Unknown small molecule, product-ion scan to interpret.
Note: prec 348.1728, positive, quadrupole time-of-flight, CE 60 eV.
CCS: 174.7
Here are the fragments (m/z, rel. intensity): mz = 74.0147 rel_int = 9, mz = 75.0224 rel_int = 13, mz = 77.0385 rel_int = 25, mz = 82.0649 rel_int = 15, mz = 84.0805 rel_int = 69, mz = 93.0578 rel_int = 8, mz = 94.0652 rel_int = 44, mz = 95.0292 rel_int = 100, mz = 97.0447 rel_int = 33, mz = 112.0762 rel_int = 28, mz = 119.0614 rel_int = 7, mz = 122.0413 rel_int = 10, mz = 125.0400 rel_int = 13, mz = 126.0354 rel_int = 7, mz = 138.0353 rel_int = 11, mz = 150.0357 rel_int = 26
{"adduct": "[M+H]+", "formula": "C18H22FN3O3", "smiles": "CC(C)C(=O)N1CCC(c2nc(COc3cccc(F)c3)no2)CC1"}
